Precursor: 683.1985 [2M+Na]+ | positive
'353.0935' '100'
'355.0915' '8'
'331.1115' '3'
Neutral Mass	330.1038
Formula	C17H18N2O3S
Rdbe	10
Instrument	Bruker timsTOF Pro 2
Collision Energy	20 eV
Ccs	256.9
